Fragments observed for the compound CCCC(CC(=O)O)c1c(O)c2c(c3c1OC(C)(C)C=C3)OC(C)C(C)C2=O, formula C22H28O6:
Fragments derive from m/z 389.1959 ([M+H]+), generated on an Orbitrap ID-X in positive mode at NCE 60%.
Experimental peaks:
135.080 14
163.075 4 C10H11O2+
189.018 13
189.055 8 C11H9O3+
203.070 3 C12H11O3+
207.029 2
213.055 10 C13H9O3+
216.042 2 C12H8O4+
231.065 100 C13H11O4+
245.118 4 C15H17O3+
249.076 17 C13H13O5+
269.117 9 C17H17O3+
273.113 18 C16H17O4+
287.128 63 C17H19O4+
329.175 2 C20H25O4+
